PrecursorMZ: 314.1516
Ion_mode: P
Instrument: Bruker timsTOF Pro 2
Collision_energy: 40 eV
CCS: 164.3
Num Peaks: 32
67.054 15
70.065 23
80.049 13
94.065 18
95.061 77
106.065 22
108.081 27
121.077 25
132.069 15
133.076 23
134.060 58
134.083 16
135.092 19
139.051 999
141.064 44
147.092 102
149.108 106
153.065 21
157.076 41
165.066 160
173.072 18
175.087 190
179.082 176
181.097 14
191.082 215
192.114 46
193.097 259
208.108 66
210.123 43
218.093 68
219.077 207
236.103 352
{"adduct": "[M+H]+", "formula": "C14H20FN3O4", "name": "3-{1-[(3-fluoropropoxy)carbonyl]piperidin-3-yl}-1-methyl-1H-pyrazole-5-carboxylic acid", "smiles": "Cn1nc(C2CCCN(C(=O)OCCCF)C2)cc1C(=O)O"}
